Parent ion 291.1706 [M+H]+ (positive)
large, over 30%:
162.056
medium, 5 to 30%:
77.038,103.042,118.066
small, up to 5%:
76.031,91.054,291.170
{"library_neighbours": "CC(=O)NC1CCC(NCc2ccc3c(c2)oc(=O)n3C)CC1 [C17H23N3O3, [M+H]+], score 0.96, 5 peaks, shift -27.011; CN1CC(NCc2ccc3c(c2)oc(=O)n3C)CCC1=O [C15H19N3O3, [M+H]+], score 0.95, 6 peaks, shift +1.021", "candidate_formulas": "C16H22N2O3 (+1.0 ppm), C9H22N8OS (-1.4 ppm), C14H24F2N2S (+1.7 ppm), C10H23N6O2P (+4.5 ppm), C16H25ClF2 (+7.0 ppm); 14 CHNOPSFCl formulas within 10 ppm", "formula": "C16H22N2O3", "smiles": "Cn1c(=O)oc2cc(CNCC3CCC(C)(C)O3)ccc21", "instrument": "Bruker timsTOF Pro 2", "collision_energy": "20/40/60 eV combined", "ccs": "176.2"}
